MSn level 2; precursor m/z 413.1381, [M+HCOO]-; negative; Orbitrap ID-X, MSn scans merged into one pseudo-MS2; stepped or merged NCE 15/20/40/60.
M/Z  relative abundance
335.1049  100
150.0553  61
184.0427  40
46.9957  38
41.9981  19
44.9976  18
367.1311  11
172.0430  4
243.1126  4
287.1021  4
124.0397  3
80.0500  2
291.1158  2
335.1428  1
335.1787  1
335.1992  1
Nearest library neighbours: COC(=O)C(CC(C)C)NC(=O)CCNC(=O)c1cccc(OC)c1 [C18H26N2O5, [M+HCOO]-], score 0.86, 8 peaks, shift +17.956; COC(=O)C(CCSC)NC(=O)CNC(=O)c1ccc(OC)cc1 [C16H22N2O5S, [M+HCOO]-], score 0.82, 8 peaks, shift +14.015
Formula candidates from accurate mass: C17H24N2O5S (-1.9 ppm), C12H23Cl2FN8 (-2.1 ppm), C10H21FN8O4S (+2.3 ppm); 49 CHNOPSFCl formulas within 5 ppm
Formula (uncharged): C17H24N2O5S
Main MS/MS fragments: 335.1049 C16H19N2O4S-, 184.0427 C8H10NO2S-, 150.0553 C8H8NO2-
Which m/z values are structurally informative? 41.9981 = cyanate
Which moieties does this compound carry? ester, amide, methoxy, thioether, benzene ring
Which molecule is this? methyl N-((3-methoxyphenyl)carbonyl)-beta-alanylmethioninate
Inferred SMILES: COC(=O)C(CCSC)NC(=O)CCNC(=O)c1cccc(OC)c1
